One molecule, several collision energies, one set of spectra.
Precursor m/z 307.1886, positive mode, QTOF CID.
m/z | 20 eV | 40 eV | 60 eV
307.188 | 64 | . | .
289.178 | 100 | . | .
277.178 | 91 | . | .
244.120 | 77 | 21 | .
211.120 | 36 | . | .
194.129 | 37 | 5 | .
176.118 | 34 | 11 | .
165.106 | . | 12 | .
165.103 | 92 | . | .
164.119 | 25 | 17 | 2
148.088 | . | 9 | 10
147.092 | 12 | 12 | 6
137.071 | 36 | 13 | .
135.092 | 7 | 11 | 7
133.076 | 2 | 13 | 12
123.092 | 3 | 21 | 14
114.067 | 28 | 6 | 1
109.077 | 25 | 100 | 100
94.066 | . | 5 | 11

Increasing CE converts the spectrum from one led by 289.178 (C14H21N6O+) to one led by 109.077 (C6H9N2+).
ADDUCT: [M+H]+
FORMULA: C14H22N6O2
SMILES: Cc1nn(C)cc1C1OCCC1NCc1nc(N(C)C)no1
NAME: 5-({[(2R,3S)-2-(1,3-dimethyl-1H-pyrazol-4-yl)oxolan-3-yl]amino}methyl)-N,N-dimethyl-1,2,4-oxadiazol-3-amine
